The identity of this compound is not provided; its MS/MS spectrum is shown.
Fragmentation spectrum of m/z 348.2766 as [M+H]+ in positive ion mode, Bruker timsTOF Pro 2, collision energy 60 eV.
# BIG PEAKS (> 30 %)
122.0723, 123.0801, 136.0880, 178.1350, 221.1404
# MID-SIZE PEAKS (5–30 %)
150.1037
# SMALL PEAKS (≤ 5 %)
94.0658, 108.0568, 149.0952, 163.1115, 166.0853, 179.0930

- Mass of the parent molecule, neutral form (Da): 347.2685
- Precursor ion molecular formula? C19H34N5O+
- Peak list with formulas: 221.1404 C11H17N4O+, 178.1350 C10H16N3+, 136.0880 C7H10N3+, 123.0801 C8H11O+, 122.0723 C6H8N3+
- Fragment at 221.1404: C11H17N4O+
- Neutral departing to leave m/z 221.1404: C8H17N
- Which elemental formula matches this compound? C19H33N5O
- Rings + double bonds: 6
- Present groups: urea
- Annotated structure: C1(NC(=O)NCCCc2nnc3n2CCCCC3)CCC(C)CC1C
